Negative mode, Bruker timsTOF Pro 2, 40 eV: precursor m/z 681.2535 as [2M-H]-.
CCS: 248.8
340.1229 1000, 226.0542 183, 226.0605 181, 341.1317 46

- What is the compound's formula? C16H23NO5S
- Unsaturation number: 6
- Best-matching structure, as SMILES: CC(C)C(CNS(=O)(=O)c1ccc2c(c1)CC(C)(C)O2)C(=O)O
